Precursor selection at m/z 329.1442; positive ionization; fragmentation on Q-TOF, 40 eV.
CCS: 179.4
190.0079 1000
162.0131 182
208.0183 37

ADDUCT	[M+H]+
CANDIDATE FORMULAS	C17H20N4OS (+3.5 ppm), C13H20N4O6 (-4.1 ppm), C12H26FN2O3PS (-5.0 ppm), C18H21N2O2P (+8.7 ppm); 47 CHNOPSFCl formulas within 10 ppm
FORMULA	C17H20N4OS
NAME	N-cyclohexyl-N-cyclopropyl-2-(pyrimidin-2-yl)-1,3-thiazole-4-carboxamide
SMILES	O=C(c1csc(-c2ncccn2)n1)N(C1CCCCC1)C1CC1
